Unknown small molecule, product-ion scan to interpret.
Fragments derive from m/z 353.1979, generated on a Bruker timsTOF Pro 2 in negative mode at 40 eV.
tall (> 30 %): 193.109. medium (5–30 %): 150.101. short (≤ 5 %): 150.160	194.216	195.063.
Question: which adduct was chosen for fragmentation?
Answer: [M-H]-
Question: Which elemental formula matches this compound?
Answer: C20H26N4O2
Question: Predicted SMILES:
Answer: Cc1ccccc1C(C)CC(=O)N1CCC(c2nc(C(N)=O)c[nH]2)CC1
